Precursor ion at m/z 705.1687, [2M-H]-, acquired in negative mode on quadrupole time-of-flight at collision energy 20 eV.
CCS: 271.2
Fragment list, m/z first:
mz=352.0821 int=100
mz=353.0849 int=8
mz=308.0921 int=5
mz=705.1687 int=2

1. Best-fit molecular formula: C17H14F3NO4
